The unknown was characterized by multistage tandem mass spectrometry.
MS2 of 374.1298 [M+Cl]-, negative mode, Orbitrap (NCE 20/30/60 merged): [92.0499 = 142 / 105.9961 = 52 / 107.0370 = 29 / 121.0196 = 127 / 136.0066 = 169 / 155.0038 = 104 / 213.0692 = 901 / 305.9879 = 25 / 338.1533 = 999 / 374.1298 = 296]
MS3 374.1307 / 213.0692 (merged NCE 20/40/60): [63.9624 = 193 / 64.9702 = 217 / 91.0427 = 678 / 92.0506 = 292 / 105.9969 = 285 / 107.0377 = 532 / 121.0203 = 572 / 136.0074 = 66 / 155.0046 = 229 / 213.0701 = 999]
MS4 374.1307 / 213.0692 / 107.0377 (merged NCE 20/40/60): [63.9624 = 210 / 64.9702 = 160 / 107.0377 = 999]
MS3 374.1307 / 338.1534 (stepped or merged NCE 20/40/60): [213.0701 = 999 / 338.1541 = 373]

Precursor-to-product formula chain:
C16H25ClN3O3S-, minus ClH gives C16H24N3O3S-
Formula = C16H25N3O3S
Smiles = CC(C)NS(=O)(=O)c1ccc(NC(=O)NC2CCCCC2)cc1
Name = 4-{[(cyclohexylamino)carbonyl]amino}-N-isopropylbenzenesulfonamide
